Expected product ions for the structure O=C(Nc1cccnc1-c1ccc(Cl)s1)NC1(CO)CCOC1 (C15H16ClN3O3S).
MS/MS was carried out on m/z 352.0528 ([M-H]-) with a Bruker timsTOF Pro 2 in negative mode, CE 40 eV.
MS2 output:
141.0460 (4%);
142.0510 (8%) C6H8NO3-;
172.0103 (9%) C9H4N2S-;
173.0179 (100%) C9H5N2S-
